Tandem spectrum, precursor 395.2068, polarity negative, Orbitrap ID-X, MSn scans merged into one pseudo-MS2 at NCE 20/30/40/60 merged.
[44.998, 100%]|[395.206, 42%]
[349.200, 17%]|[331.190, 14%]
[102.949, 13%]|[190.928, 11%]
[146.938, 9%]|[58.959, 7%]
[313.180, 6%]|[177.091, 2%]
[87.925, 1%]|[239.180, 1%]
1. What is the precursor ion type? [M+HCOO]-
2. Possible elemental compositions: C14H23FN10 (-1.5 ppm), C20H30O5 (-2.1 ppm), C16H26F4N4 (-2.2 ppm); 12 CHNOPSFCl formulas within 5 ppm
3. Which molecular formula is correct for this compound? C20H30O5
4. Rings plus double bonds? 6
5. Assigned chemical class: Lipids and lipid-like molecules > Prenol lipids > Diterpenoids
6. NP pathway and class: Terpenoids; Diterpenoids
7. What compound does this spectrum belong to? kamebakaurin
8. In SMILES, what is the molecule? C=C1C(=O)C23C(O)CC4C(C)(C)CCC(O)C4(CO)C2CCC1C3O
